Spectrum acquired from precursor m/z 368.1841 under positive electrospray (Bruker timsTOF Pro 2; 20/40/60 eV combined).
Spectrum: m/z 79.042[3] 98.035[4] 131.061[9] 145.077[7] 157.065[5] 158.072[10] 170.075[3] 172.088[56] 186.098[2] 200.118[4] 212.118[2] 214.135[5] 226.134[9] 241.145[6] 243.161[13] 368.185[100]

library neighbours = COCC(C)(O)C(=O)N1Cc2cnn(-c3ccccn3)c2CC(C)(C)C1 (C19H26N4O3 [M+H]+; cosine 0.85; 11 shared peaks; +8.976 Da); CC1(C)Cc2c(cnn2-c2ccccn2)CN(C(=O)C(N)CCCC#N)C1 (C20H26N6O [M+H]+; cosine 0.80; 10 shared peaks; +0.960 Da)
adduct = [M+H]+
candidate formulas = C16H34NO2PS2 (-0.1 ppm), C17H25F4NO3 (-0.6 ppm), C18H21N7O2 (+3.1 ppm), C20H27F2NOS (-3.6 ppm), C9H24F3N7O5 (-6.2 ppm); 54 CHNOPSFCl formulas within 10 ppm
formula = C18H21N7O2
fragments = 243.161 C14H19N4+; 226.134 C14H16N3+; 172.088 C10H10N3+; 158.072 C9H8N3+; 145.077 C9H9N2+
smiles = CC1(C)Cc2c(cnn2-c2ccncc2)CN(C(=O)Cn2cn[nH]c2=O)C1
